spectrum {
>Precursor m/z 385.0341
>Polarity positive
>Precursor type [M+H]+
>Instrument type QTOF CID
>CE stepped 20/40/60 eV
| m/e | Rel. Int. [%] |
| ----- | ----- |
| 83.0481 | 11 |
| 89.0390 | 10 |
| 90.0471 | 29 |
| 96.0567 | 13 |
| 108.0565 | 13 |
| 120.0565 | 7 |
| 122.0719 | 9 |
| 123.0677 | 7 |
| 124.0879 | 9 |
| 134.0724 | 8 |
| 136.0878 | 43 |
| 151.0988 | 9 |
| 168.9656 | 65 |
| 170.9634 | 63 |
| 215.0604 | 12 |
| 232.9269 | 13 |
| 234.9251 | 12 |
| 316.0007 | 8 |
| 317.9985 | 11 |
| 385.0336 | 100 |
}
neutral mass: 384.0256
fragments: 168.9656 C7H6Br+; 136.0878 C7H10N3+; 90.0471 C7H6+
formula: C14H17BrN4O2S
rdbe: 8
groups: sulfonamide, benzene ring, piperidine, aryl bromide
smiles: Cc1cc(Br)ccc1S(=O)(=O)N1CCCCC1c1nc[nH]n1
